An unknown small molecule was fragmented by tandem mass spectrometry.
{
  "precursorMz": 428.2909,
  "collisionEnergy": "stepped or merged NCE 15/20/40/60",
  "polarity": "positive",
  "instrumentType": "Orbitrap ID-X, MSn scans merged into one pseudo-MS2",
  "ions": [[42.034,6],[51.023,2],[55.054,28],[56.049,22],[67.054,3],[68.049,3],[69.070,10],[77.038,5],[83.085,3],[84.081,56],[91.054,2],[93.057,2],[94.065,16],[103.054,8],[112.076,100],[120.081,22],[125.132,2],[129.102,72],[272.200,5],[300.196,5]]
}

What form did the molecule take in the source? [M+H]+
What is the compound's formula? C25H37N3O3
Predicted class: Organic acids and derivatives / Carboxylic acids and derivatives
Functional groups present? amide, benzene ring, piperidine
Which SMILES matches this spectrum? C1CC(C(N)=O)CCN1C(=O)C(Cc1ccccc1)NC(=O)C1CCC(C(C)C)CC1
